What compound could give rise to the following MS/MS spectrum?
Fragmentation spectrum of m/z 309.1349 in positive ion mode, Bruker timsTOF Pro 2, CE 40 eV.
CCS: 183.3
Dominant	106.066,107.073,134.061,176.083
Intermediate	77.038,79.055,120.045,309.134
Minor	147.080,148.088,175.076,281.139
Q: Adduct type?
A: [M+H]+
Q: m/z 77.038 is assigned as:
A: C6H5+
Q: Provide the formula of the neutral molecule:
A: C17H16N4O2
Q: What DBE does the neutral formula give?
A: 12
Q: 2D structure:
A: Cc1ccc(C(=O)Oc2ccc(-c3ncn(C)n3)cc2)c(C)n1
